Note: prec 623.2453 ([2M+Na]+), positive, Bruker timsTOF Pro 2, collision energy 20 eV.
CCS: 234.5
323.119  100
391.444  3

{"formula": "C14H18F2N2O3"}
